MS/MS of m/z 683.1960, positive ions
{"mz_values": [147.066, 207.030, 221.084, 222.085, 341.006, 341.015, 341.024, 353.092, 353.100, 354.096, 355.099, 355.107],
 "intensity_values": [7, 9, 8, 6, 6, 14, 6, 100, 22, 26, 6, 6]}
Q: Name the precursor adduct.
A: [2M+Na]+
Q: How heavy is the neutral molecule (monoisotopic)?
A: 330.1038
Q: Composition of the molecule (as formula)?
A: C17H18N2O3S
Q: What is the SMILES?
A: O=C(CCc1ccc(C(=O)O)cc1)NC(c1nccs1)C1CC1
Q: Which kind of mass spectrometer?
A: Bruker timsTOF Pro 2
Q: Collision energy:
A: 40 eV
Q: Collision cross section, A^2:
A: 242.4
